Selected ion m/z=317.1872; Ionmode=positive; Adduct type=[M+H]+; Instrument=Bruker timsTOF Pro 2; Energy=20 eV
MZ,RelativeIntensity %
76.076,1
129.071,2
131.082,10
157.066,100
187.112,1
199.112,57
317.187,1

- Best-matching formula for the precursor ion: C18H25N2O3+
- What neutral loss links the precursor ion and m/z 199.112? C4H10N2O2
- Based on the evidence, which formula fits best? C18H24N2O3
- Present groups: alcohol, urea, benzene ring
- Can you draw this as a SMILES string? CC(O)CNC(=O)NCc1c(OC(C)C)ccc2ccccc12
